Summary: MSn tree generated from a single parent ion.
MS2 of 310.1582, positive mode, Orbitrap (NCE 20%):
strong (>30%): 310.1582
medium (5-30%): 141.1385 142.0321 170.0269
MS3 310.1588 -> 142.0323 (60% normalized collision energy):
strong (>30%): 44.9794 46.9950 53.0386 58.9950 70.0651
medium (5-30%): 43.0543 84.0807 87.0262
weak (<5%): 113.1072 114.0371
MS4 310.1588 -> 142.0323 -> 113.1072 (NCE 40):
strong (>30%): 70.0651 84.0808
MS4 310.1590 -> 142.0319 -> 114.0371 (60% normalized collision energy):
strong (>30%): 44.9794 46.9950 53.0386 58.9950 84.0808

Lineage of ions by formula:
C15H24N3O2S+ -(C9H16N2O)-> C6H8NOS+ -(CO)-> C5H8NS+
Anyone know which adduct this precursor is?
[M+H]+
Give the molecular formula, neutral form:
C15H23N3O2S
Putative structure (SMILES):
Cc1sc(=O)n(CC(=O)N2CCC(N3CCCC3)C2)c1C
Name:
3-(2-{[1,3'-bipyrrolidin]-1'-yl}-2-oxoethyl)-4,5-dimethyl-2,3-dihydro-1,3-thiazol-2-one
